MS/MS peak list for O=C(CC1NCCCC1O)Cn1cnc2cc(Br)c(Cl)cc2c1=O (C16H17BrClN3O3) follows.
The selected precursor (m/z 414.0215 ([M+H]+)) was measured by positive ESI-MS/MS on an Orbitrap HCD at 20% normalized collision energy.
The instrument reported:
- +++ above 30% of base peak: 100.076 120.081 138.091
- ++ 5-30%: 121.065
- + below 5%: 95.049 396.013 414.024
